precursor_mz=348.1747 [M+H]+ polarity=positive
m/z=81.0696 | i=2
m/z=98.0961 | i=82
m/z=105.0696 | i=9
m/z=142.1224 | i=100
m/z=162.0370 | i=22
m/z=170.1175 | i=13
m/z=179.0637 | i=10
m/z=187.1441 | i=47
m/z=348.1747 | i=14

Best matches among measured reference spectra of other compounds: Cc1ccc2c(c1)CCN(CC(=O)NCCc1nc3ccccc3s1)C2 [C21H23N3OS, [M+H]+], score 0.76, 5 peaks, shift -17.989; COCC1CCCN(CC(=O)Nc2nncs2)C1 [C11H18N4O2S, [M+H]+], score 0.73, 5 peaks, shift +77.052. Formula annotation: C18H25N3O2S. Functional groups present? amide, alcohol, tertiary amine, benzene ring, piperidine, thiazole. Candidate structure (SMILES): O=C(CN1CCCCC1CCO)NCCc1nc2ccccc2s1. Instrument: Orbitrap ID-X. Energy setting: 30% (normalized).
